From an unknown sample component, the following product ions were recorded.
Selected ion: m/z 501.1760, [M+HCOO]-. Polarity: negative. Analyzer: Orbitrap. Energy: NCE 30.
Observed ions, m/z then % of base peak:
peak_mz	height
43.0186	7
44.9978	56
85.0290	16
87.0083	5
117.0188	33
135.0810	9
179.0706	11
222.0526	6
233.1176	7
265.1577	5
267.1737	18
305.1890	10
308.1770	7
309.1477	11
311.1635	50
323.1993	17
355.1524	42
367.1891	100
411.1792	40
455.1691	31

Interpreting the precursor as [M+HCOO]- gives M = 501.1760 - 44.9982, i.e. 456.1778 Da.
5 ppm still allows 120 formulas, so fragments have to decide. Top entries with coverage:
C15H26F2N6O8 -0.5 ppm, 100%
C19H29N4O7P +0.9 ppm, 100%
C25H28O8 -1.4 ppm, 100%
Tied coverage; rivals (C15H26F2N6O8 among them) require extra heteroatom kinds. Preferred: C25H28O8, -1.4 ppm, RDBE 12.
Main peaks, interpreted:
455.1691 C25H27O8-, loss of formic acid from the adduct (CH2O2)
411.1792 C24H27O6-, loss of C2H2O4
367.1891 C23H27O4-, loss of C3H2O6
355.1524 C21H23O5-, loss of C5H6O5
323.1993 C22H27O2-, loss of C4H2O8
311.1635 C20H23O3-, loss of C6H6O7
44.9978 CHO2-, loss of C25H28O8
Identification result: Dehydroaustinol (C25H28O8) with SMILES C=C1C2(C=CC(=O)OC2(C)C)CCC2(C)C13OC14C(=O)OC(C)(C(=C)C12C(=O)OC4C)C3O.
Exact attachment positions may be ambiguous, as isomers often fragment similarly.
